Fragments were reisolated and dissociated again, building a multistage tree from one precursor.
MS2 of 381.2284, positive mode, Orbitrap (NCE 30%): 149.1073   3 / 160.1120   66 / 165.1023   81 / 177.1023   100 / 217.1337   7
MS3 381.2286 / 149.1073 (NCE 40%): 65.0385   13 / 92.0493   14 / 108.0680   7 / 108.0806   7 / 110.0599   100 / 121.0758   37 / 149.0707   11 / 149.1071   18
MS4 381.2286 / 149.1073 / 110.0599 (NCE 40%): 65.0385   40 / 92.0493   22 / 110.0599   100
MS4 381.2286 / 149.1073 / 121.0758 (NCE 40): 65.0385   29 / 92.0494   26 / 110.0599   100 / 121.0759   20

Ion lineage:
C22H29N4O2+, minus C13H16N2O2 gives C9H13N2+, minus C2H4 gives C7H9N2+
{"adduct": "[M+H]+", "formula": "C22H28N4O2", "smiles": "c1cc(N(C)C)ccc1C1(C(=O)NCc2cccnc2N2CCOCC2)CC1"}
